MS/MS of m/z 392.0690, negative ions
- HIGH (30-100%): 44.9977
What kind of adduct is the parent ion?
[M+HCOO]-
Candidate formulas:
C13H18ClN3O4S (+0.4 ppm), C13H15ClF5NO2 (-1.0 ppm), C11H20ClF2N3OS2 (+1.0 ppm), C14H10F5N3O2 (+4.3 ppm), C18H15ClFNO3 (-4.8 ppm); 54 CHNOPSFCl formulas within 5 ppm
Which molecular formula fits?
C13H18ClN3O4S
rdbe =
6
Predicted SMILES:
CN(CC(=O)N1CCC(Oc2ccncc2Cl)C1)S(C)(=O)=O
Which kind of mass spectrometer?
Orbitrap ID-X
CE:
NCE 60
